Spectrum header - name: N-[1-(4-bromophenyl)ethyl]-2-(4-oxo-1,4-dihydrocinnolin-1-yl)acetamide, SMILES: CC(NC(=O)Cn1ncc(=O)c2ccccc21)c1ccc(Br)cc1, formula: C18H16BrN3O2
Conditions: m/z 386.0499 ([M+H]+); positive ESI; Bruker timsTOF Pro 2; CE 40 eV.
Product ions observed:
#1 104.062;76
#2 132.045;81
#3 133.076;26
#4 147.056;999
#5 160.064;23
#6 161.071;37
#7 182.981;197
#8 187.050;80
#9 204.077;169
#10 386.051;64
Ion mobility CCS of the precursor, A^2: 181.4
